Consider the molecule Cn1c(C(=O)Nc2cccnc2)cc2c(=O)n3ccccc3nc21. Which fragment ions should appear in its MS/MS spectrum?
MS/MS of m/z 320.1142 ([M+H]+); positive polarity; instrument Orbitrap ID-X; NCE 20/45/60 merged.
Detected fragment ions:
mass/charge	Rel. Int. %	ion
70.0647	3.7
121.0392	100.0	C6H5N2O+
129.0444	5.0
172.0866	3.1	C10H10N3+
198.0660	3.6	C11H8N3O+
200.0816	16.6	C11H10N3O+
226.0612	16.0	C12H8N3O2+
320.1144	22.6	C17H14N5O2+
